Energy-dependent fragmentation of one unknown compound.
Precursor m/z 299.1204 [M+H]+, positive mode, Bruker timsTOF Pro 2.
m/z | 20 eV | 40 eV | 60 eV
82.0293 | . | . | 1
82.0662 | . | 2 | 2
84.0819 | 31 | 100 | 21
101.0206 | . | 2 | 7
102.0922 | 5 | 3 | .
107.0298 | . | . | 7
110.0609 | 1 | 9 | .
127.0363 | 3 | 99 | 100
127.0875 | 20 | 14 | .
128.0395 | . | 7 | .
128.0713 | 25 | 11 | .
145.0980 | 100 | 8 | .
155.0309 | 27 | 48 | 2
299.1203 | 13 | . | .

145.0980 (C6H13N2O2+) is most intense at low collision energy but is overtaken by 127.0363 (C7H5F2+) at high collision energy.
Fragments: 155.0309 C8H5F2O+; 145.0980 C6H13N2O2+; 128.0713 C6H10NO2+; 127.0875 C6H11N2O+; 127.0363 C7H5F2+; 84.0819 C5H10N+
Formula: C14H16F2N2O3
Smiles: O=C(NC1COc2cc(F)cc(F)c21)N1CCCC(O)C1
